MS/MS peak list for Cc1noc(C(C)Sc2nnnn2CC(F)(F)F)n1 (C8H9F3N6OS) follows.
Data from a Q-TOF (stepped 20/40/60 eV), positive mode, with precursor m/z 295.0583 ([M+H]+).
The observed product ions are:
Peak m/z:
74.007; 83.025; 83.061; 85.040; 86.991; 110.022; 111.056; 115.033; 141.995; 143.029; 295.059
relative abundance:
26; 5; 31; 5; 7; 3; 3; 2; 5; 100; 5
Collision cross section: 154.5
